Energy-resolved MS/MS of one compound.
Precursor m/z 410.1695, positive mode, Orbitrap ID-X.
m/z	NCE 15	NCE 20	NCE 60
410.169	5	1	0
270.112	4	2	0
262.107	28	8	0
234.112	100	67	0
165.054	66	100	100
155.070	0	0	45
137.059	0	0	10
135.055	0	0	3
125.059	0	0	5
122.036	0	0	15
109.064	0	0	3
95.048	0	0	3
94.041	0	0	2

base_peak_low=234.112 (C13H16NO3+); base_peak_high=165.054 (C9H9O3+)
Ion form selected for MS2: [M+H]+. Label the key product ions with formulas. 234.112 C13H16NO3+; 165.054 C9H9O3+; 137.059 C8H9O2+. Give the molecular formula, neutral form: C22H23N3O5. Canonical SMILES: COc1ccc(-c2noc(C3CCCN3C(=O)c3c(OC)cccc3OC)n2)cc1. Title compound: 5-[1-(2,6-DIMETHOXYBENZOYL)PYRROLIDIN-2-YL]-3-(4-METHOXYPHENYL)-1,2,4-OXADIAZOLE.
